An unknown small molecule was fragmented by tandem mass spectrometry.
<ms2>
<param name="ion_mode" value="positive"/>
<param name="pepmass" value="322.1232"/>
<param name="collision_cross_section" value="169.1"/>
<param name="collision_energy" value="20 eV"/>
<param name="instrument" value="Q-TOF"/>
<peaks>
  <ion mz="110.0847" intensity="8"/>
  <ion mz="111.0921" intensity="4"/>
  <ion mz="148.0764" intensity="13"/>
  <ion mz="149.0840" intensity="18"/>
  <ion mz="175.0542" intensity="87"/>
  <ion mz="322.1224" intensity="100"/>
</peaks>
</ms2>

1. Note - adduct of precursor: [M+H]+
2. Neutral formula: C15H19N3O3S
3. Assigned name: 2-methyl-4-[(1,3,5-trimethyl-1H-pyrazol-4-yl)sulfonyl]-3,4-dihydro-2H-1,4-benzoxazine
4. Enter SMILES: Cc1nn(C)c(C)c1S(=O)(=O)N1CC(C)Oc2ccccc21
